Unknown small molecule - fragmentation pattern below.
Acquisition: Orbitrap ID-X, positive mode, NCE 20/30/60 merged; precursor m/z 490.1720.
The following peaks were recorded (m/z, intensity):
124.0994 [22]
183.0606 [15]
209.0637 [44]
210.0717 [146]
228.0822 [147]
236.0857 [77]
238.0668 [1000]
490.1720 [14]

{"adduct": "[M+H]+", "neutral_mass": "489.1635", "precursor_ion": "C26H25FN5O2S+", "fragments": "238.0668 C15H9FNO+; 236.0857 C11H14N3OS+; 210.0717 C14H9FN+", "formula": "C26H24FN5O2S", "groups": "amide, tertiary amine, benzene ring, indole, piperazine, thiazole, aryl fluoride", "smiles": "O=C(c1ccc2c(ccn2-c2ccc(F)cc2)c1)N1CC(N2CCN(C(=O)c3nccs3)CC2)C1"}
